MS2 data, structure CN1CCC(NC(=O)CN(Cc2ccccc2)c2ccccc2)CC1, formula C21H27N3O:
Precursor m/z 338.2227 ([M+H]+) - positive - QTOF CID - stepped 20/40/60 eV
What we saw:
91.054 | 86% <C7H7+>
96.081 | 8% <C6H10N+>
98.097 | 20% <C6H12N+>
115.123 | 7% <C6H15N2+>
118.065 | 9% <C8H8N+>
141.103 | 18% <C7H13N2O+>
196.113 | 61% <C14H14N+>
338.223 | 100% <C21H28N3O+>
